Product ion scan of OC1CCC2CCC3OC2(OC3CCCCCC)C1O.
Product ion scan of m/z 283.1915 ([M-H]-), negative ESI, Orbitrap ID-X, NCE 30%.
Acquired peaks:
30-100%	239.2007 [C15H27O2-]
5-30%	59.0134 [C2H3O2-]
0-5%	221.1899
